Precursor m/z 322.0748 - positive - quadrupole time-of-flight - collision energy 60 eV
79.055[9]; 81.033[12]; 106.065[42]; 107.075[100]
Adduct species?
[M+H]+
Computed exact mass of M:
321.0671
Possible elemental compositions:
C15H15NO5S (+1.3 ppm), C17H17Cl2NO (-3.7 ppm), C13H18ClFNO3P (-6.7 ppm), C14H18Cl2FNO2 (-7.3 ppm); 72 CHNOPSFCl formulas within 10 ppm
Top-ranked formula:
C15H15NO5S
Can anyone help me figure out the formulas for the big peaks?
107.075 C7H9N+, 106.065 C7H8N+, 79.055 C6H7+
Which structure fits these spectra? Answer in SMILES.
Cc1cccc(NS(=O)(=O)c2ccc(OCC(=O)O)cc2)c1
